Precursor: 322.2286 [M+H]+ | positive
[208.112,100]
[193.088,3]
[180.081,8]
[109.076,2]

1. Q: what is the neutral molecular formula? C21H27N3
2. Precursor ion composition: C21H28N3+
3. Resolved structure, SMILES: CCn1c2ccccc2c2cc(CNCC3CCNCC3)ccc21
4. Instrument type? Orbitrap ID-X
5. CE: NCE 15/20/60 merged
